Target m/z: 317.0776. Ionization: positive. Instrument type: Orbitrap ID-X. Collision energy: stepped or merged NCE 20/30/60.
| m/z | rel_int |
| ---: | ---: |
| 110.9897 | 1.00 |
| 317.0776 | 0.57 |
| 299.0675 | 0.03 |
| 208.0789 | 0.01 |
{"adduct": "[M+H]+", "neutral_mass": "316.0704", "formula": "C16H16N2OS2", "smiles": "CCCCc1ccc2nc(NC(=O)c3cccs3)sc2c1", "name": "N-(6-butyl-1,3-benzothiazol-2-yl)-2-thiophenecarboxamide"}
